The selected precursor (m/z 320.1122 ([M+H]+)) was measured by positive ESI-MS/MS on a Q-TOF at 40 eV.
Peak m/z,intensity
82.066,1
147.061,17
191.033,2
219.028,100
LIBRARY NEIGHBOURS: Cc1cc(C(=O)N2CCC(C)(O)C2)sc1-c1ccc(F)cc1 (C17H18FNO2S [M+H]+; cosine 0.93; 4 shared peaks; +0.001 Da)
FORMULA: C17H18FNO2S
FRAGMENTS: 219.028 C12H8FOS+
SMILES: Cc1sc(C(=O)N2CCC(C)(O)C2)cc1-c1ccc(F)cc1
